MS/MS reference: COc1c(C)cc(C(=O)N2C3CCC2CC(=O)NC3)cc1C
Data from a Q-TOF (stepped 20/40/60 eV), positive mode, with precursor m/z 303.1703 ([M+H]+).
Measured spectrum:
DOMINANT (over 30%): 163.0759
INTERMEDIATE (5 to 30%): 105.0699 103.0544 91.0542 79.0541 77.0385
MINOR (up to 5%): 303.1695 123.0921
Collision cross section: 174.7
